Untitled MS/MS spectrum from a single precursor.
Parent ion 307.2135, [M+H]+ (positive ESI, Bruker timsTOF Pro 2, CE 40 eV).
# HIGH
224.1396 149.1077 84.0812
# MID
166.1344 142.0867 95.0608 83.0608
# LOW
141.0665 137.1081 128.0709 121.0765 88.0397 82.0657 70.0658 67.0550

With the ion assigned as [M+H]+, the free molecule has mass 307.2135 - 1.0073 = 306.2062.
Formula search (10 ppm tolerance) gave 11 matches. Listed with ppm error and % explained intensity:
C9H26N10S -0.1 ppm, 78%
C16H26N4O2 +2.1 ppm, 100%
C9H23FN10O +7.2 ppm, 80%
Result: C16H26N4O2 explains the most MS/MS signal at +2.1 ppm, RDBE 6.
Top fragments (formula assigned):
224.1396 C11H18N3O2+, loss of C5H9N
166.1344 C9H16N3+, loss of C7H11NO2
149.1077 C9H13N2+, loss of C7H14N2O2
142.0867 C7H12NO2+, loss of C9H15N3
95.0608 C5H7N2+, loss of C11H20N2O2
84.0812 C5H10N+, loss of C11H17N3O2; tetrahydropyridinium (piperidine type)
83.0608 C4H7N2+, loss of C12H20N2O2
Explained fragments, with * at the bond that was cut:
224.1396 *OCC(=O)N1CCCCC1c1ccnn1C
166.1344 *N1CCCCC1c1ccnn1C
149.1077 *CCCCC(*)c1ccnn1C
142.0867 *C(=O)COC1CCNCC1
So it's Cn1nccc1C1CCCCN1C(=O)COC1CCNCC1, which fits C16H26N4O2.
